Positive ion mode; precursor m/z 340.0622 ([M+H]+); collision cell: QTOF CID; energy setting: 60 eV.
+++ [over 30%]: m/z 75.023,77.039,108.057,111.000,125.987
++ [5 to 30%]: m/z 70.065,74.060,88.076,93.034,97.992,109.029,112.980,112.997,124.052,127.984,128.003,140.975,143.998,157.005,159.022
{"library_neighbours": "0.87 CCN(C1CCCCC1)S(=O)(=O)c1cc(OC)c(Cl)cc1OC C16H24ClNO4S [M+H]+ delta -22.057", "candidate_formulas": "C12H18ClNO6S (+1.7 ppm), C10H11F6NO5 (+2.3 ppm), C12H19FNO3PS2 (+6.3 ppm), C7H11F5N5O3P (+8.7 ppm); 104 CHNOPSFCl formulas within 10 ppm", "formula": "C12H18ClNO6S", "precursor_ion": "C12H19ClNO6S+", "smiles": "COc1cc(S(=O)(=O)N(CCO)CCO)c(OC)cc1Cl"}
